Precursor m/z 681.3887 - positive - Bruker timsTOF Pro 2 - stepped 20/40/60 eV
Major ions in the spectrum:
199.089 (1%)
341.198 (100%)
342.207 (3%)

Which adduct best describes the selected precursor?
[2M+H]+
Chemical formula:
C19H24N4O2
Which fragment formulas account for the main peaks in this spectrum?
341.198 C19H25N4O2+
